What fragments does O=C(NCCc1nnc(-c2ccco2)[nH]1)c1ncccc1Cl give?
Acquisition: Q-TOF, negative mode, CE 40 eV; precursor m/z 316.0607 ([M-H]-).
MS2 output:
mz[94.0295]=0.02
mz[120.0562]=0.31 C6H6N3-
mz[132.0556]=0.04 C7H6N3-
mz[147.0428]=0.03
mz[148.0512]=0.26 C7H6N3O-
mz[160.0519]=0.08 C8H6N3O-
mz[203.0580]=1.00 C9H7N4O2-
CCS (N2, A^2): 175.4
